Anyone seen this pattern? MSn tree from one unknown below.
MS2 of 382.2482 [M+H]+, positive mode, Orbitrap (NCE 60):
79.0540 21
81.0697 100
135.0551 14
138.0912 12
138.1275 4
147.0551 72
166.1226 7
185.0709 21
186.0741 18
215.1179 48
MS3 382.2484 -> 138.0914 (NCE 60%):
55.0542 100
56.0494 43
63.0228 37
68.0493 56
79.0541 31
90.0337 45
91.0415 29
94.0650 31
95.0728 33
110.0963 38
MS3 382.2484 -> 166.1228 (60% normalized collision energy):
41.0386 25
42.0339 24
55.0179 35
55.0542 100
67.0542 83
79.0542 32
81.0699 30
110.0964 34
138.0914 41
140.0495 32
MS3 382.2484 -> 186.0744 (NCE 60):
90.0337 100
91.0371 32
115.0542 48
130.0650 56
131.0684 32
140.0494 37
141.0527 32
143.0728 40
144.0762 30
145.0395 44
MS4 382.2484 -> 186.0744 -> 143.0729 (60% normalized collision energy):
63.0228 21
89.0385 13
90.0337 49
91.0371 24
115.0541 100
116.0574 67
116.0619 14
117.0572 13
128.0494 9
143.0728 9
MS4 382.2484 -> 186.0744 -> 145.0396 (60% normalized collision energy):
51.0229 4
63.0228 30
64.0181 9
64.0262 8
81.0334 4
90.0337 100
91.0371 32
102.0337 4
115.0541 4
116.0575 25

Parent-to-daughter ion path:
C23H32N3O2+ -(C15H20N2O)-> C8H12NO+
C23H32N3O2+ -(C13H16N2O)-> C10H16NO+
FORMULA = C23H31N3O2
SMILES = CC1(C2CC2)CCN(C(=O)C(=O)Nc2ccc(N3CC4CCC3C4)cc2)CC1
